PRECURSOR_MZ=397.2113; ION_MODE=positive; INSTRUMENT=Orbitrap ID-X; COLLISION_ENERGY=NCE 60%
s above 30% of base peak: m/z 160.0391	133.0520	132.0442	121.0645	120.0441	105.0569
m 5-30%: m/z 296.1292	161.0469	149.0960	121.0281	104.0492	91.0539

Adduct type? [M+H]+. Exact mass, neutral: 396.2049. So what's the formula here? C23H28N2O4. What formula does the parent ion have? C23H29N2O4+. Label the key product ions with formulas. 161.0469 C9H7NO2+; 160.0391 C9H6NO2+; 149.0960 C10H13O+; 133.0520 C8H7NO+; 132.0442 C8H6NO+; 121.0645 C8H9O+; 120.0441 C7H6NO+; 105.0569 C7H7N+. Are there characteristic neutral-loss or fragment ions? 91.0539 = benzyl/tropylium. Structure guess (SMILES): CC(C)c1ccccc1OCC(=O)Nc1ccc(C(=O)NCC2CCCO2)cc1. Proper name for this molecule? 4-{[(2-isopropylphenoxy)acetyl]amino}-N-(tetrahydro-2-furanylmethyl)benzamide.
